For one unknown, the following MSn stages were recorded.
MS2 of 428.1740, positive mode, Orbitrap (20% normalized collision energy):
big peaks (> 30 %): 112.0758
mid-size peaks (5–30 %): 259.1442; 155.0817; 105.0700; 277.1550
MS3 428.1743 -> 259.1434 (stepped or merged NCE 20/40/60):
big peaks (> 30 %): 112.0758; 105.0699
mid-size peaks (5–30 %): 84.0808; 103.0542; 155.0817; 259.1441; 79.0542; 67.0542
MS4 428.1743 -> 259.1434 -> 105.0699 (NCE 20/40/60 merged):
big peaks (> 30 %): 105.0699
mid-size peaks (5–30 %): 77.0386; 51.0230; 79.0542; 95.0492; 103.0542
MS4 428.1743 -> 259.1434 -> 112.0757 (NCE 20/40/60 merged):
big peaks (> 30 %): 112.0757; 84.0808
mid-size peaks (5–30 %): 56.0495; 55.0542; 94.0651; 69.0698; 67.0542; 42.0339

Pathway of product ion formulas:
C23H27ClN3O3+ -(C8H8ClNO)-> C15H19N2O2+ -(C7H10N2O2)-> C8H9+
C23H27ClN3O3+ -(C8H8ClNO)-> C15H19N2O2+ -(C9H9NO)-> C6H10NO+
1. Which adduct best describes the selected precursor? [M+H]+
2. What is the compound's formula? C23H26ClN3O3
3. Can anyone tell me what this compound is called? 1-(6-CHLORO-3,4-DIHYDRO-2H-1,4-BENZOXAZINE-4-CARBONYL)-N-(1-PHENYLETHYL)PIPERIDINE-4-CARBOXAMIDE
4. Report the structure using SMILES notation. CC(NC(=O)C1CCN(C(=O)N2CCOc3ccc(Cl)cc32)CC1)c1ccccc1
